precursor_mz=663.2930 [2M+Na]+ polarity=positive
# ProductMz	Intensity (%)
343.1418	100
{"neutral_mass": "320.1525", "formula": "C20H20N2O2", "instrument": "Bruker timsTOF Pro 2", "collision_energy": "20 eV", "ccs": "263.3"}
